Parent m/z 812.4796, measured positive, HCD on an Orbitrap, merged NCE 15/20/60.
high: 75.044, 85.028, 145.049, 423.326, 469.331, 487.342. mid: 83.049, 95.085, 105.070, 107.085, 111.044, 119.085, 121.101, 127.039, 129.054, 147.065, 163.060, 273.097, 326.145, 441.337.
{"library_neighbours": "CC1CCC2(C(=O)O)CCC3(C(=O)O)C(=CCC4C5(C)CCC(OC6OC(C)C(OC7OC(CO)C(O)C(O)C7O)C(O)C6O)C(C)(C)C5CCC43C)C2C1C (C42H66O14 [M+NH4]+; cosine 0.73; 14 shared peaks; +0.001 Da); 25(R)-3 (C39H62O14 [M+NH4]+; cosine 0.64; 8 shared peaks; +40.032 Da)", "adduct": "[M+NH4]+", "formula": "C42H66O14", "fragments": "487.342 C30H47O5+, 469.331 C30H45O4+, 423.326 C29H43O2+", "class": "Lipids and lipid-like molecules > Prenol lipids > Terpene glycosides", "smiles": "CC1CCC2(C(=O)O)CCC3(C(=O)O)C(=CCC4C5(C)CCC(OC6OC(C)C(O)C(OC7OC(CO)C(O)C(O)C7O)C6O)C(C)(C)C5CCC43C)C2C1C", "name": "Quinovic acid glycoside 2"}
